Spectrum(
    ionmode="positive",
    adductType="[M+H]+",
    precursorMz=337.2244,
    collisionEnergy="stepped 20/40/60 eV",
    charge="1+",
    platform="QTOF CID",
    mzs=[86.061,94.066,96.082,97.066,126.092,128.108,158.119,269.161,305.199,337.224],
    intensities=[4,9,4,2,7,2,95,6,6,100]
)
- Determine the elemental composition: C17H28N4O3
- Identify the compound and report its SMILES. COCC1CC(OC)CN1CC(=O)Nc1ccnn1C1CCCC1
